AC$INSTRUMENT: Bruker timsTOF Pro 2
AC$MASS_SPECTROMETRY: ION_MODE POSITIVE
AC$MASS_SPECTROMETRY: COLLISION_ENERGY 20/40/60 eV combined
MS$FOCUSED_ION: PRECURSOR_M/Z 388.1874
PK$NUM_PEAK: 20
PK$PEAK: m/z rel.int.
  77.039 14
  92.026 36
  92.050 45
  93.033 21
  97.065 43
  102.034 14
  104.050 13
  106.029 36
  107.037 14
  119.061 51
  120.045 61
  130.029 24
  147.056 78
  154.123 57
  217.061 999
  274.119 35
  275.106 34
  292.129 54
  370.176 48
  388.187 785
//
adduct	[M+H]+
formula	C20H25N3O5
smiles	Cc1nc(COc2cccc(C(=O)N3CC(C)OC4(CCOCC4)C3)c2)no1
name	2-methyl-4-{3-[(5-methyl-1,2,4-oxadiazol-3-yl)methoxy]benzoyl}-1,9-dioxa-4-azaspiro[5.5]undecane
